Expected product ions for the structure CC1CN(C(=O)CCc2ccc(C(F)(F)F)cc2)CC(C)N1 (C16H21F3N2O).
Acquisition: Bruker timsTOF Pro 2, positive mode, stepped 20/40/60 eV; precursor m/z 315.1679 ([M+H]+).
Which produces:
+++ (above 30% of base peak):
315.1690 [C16H22F3N2O+], 115.1234 [C6H15N2+], 133.0452 [C9H6F+], 173.0579 [C9H8F3+], 153.0516
++ (5-30%):
258.1111 [C13H15F3NO+], 98.0967 [C6H12N+], 295.1628 [C16H21F2N2O+], 298.1421 [C16H19F3NO+], 159.0422 [C8H6F3+], 113.1078 [C6H13N2+]
+ (below 5%):
109.0450 [C7H6F+], 275.1558 [C16H20FN2O+], 127.0358 [C7H5F2+]
Ion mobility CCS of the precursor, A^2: 164.0
